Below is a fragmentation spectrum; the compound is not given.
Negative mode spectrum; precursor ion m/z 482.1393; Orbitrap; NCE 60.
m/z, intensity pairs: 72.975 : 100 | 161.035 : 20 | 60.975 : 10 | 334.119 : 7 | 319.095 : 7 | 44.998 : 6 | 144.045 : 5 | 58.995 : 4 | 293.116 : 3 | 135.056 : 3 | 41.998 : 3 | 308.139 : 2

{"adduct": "[M+HCOO]-", "neutral_mass": "437.1409", "fragments": "334.119 C19H16N3O3-, 72.975 C2HOS-, 58.995 C2H3S-", "formula": "C23H23N3O4S", "rdbe": "14", "class": "Benzenoids / Benzene and substituted derivatives", "smiles": "COc1ccc2[nH]cc(CCNC(=O)c3ccc(NC(=O)C4=CSCCO4)cc3)c2c1", "name": "N-(4-{[2-(5-METHOXY-1H-INDOL-3-YL)ETHYL]CARBAMOYL}PHENYL)-5,6-DIHYDRO-1,4-OXATHIINE-2-CARBOXAMIDE"}
